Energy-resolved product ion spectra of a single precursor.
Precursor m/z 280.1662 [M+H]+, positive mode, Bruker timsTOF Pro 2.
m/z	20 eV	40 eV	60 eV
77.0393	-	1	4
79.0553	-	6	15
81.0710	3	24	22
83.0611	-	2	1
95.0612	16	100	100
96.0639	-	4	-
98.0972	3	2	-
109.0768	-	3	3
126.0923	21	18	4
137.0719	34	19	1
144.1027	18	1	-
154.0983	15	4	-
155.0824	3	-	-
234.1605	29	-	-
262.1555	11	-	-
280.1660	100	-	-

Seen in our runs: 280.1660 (C14H22N3O3+) tops the low-energy scan, 95.0612 (C5H7N2+) tops the high-energy scan.
Q: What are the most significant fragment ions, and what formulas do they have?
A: 262.1555 C14H20N3O2+; 234.1605 C13H20N3O+; 154.0983 C7H12N3O+; 144.1027 C7H14NO2+; 137.0719 C7H9N2O+; 126.0923 C7H12NO+; 95.0612 C5H7N2+; 81.0710 C6H9+
Q: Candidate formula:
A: C14H21N3O3
Q: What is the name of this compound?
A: 4-[3-(1-methyl-1H-pyrazol-4-yl)propanamido]cyclohexane-1-carboxylic acid
Q: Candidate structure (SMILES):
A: Cn1cc(CCC(=O)NC2CCC(C(=O)O)CC2)cn1
